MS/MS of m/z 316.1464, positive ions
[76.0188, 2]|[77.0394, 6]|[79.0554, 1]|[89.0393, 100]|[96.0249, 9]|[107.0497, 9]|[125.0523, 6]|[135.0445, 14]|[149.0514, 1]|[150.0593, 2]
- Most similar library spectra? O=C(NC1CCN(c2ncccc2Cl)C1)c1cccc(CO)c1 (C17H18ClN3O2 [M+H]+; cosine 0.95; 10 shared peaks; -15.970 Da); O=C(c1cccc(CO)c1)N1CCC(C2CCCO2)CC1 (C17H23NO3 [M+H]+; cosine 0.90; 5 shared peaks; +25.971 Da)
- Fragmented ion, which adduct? [M+H]+
- Which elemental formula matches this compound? C17H18FN3O2
- Which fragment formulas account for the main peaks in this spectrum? 135.0445 C8H7O2+, 125.0523 C6H6FN2+, 96.0249 C5H3FN+
- What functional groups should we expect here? amide; alcohol; benzene ring; pyridine; pyrrolidine; aryl fluoride
- Assigned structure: c1ccnc(N2CCC(NC(=O)c3cccc(CO)c3)C2)c1F
- Instrument: Bruker timsTOF Pro 2
- Which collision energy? 60 eV
- Collision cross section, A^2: 175.4
